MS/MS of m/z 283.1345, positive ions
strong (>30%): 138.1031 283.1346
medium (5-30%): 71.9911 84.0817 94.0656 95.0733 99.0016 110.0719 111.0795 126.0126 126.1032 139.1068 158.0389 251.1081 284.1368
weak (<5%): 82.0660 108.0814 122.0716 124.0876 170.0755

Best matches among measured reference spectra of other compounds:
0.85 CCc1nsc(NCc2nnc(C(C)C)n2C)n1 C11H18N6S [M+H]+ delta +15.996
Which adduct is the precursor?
[M+H]+
Give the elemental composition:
C11H18N6OS
Fragmentation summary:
138.1031 C7H12N3+; 126.1032 C6H12N3+; 126.0126 C4H4N3S+
In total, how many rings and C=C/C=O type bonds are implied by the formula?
6
Common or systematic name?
3-(methoxymethyl)-N-{[4-methyl-5-(propan-2-yl)-4H-1,2,4-triazol-3-yl]methyl}-1,2,4-thiadiazol-5-amine
Report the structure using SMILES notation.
COCc1nsc(NCc2nnc(C(C)C)n2C)n1
Instrument:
Bruker timsTOF Pro 2
Collision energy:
stepped 20/40/60 eV
